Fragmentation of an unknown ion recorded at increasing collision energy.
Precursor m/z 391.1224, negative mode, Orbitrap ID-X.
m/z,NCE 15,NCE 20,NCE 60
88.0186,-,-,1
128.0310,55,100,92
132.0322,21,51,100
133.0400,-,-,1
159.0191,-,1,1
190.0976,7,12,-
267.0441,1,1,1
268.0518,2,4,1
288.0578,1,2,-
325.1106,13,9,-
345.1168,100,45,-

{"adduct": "[M+HCOO]-", "fragments": "345.1168 C17H15F2N4O2-, 325.1106 C17H14FN4O2-", "formula": "C17H16F2N4O2", "smiles": "CN(C)Cc1noc2ccc(NC(=O)Nc3c(F)cccc3F)cc12"}
